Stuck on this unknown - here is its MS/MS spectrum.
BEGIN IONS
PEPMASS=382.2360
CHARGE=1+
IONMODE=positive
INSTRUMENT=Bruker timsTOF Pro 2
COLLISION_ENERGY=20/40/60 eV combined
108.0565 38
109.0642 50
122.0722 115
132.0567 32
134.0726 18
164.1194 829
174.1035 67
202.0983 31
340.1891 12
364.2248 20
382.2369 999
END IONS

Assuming [M+H]+, subtracting the adduct gives 382.2360 - 1.0073 = 381.2287 Da for the neutral.
36 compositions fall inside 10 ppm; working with C20H27N7O (+2.7 ppm; RDBE 11).
Here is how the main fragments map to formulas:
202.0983 C11H12N3O+, loss of C9H16N4
174.1035 C10H12N3+, loss of C10H16N4O
164.1194 C9H14N3+, loss of C11H14N4O
132.0567 C7H6N3+, loss of C13H22N4O
122.0722 C6H8N3+, loss of C14H20N4O
108.0565 C5H6N3+, loss of C15H22N4O
For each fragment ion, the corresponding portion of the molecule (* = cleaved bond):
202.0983 *C(=O)c1cc(C)nc2c1cnn2C(C)C
174.1035 *c1cc(C)nc2c1cnn2C(C)C
164.1194 *CCc1nnc2n1CCCCC2
132.0567 *c1cc(C)nc2c1cnn2*
Verdict: Cc1cc(C(=O)NCCc2nnc3n2CCCCC3)c2cnn(C(C)C)c2n1 (formula C20H27N7O).
